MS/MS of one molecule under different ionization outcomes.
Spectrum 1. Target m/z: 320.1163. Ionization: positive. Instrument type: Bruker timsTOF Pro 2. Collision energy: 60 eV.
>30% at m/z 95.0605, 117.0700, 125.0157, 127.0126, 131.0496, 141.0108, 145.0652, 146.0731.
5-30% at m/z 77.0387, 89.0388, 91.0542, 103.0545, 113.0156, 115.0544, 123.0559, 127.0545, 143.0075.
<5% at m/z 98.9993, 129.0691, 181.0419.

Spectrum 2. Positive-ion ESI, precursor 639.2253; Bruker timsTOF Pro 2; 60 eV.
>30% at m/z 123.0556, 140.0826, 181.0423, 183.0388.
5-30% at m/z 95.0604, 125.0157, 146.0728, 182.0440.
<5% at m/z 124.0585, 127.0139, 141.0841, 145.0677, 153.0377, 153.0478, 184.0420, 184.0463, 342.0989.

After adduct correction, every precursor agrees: 319.1090 from 320.1163 as [M+H]+, 319.1090 from 639.2253 as [2M+H]+.
MolecularFormula:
C16H18ClN3O2
Interpreted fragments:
from the [2M+H]+ precursor, 181.0423 C10H10ClO+, 140.0826 C6H10N3O+, 125.0157 C7H6Cl+, 123.0556 C6H7N2O+, 95.0604 C5H7N2+
Structure, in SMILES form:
O1CCCC(NC(=O)Cc2cc(C)[nH]n2)c2ccc(Cl)cc21
